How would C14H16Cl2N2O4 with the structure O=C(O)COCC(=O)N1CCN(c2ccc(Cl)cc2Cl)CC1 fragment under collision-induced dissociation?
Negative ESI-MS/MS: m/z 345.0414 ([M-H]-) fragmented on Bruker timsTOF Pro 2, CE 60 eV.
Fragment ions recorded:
71.013 37
72.993 89
87.045 100
96.044 19
114.057 27
126.014 4
150.012 21
159.973 64
160.031 2
Ion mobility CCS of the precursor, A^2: 183.1
